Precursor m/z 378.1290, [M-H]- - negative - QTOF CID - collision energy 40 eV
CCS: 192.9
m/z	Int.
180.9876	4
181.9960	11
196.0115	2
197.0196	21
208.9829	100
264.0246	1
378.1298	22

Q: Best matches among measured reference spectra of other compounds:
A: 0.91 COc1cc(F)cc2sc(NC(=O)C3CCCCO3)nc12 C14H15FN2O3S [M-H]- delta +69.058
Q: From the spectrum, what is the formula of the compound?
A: C18H22FN3O3S
Q: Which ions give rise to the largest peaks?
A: 208.9829 C8H2FN2O2S-; 197.0196 C8H6FN2OS-; 181.9960 C7H3FN2OS-; 180.9876 C7H2FN2OS-
Q: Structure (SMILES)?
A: COc1cc(F)cc2sc(NC(=O)C3COCCN3C3CCCC3)nc12
Q: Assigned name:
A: 4-cyclopentyl-N-(6-fluoro-4-methoxy-1,3-benzothiazol-2-yl)morpholine-3-carboxamide
